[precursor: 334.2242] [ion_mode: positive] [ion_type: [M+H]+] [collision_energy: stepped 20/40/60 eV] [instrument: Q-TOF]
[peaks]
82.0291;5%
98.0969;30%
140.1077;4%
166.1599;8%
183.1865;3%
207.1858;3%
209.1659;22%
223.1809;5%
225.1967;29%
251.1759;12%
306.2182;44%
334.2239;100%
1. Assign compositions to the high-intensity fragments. 251.1759 C14H23N2O2+; 225.1967 C13H25N2O+; 209.1659 C12H21N2O+; 166.1599 C11H20N+; 98.0969 C6H12N+
2. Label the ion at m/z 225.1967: C13H25N2O+
3. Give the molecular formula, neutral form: C17H27N5O2
4. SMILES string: CC(=O)N1CCCCCC1C1CCN(C(=O)c2cnnn2C)CC1
